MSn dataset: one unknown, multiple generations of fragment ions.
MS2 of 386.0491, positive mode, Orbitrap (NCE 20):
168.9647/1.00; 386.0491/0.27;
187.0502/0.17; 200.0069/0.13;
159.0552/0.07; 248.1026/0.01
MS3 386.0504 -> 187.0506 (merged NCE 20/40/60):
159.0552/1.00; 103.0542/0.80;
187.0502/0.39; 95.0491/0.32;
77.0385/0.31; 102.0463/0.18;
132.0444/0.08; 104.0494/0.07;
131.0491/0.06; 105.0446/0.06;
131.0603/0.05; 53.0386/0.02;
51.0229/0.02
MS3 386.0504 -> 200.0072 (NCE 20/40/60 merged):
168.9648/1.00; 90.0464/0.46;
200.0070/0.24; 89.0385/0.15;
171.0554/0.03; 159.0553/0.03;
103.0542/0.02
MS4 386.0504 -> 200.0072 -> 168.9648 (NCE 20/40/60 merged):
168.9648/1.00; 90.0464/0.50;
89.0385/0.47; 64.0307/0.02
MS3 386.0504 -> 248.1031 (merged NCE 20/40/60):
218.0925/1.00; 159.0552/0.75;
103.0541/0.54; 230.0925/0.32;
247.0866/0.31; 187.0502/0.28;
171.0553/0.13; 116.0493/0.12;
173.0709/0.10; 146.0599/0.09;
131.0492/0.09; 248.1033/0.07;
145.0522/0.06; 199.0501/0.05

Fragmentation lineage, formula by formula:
C18H17BrN3O2+ -(C8H10BrN)-> C10H7N2O2+
C18H17BrN3O2+ -(C10H6N2O2)-> C8H11BrN+ -(CH5N)-> C7H6Br+
Q: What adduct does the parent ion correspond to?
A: [M+H]+
Q: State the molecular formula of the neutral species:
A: C18H16BrN3O2
Q: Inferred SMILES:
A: CN(Cc1ccccc1Br)C(=O)Cc1n[nH]c(=O)c2ccccc12
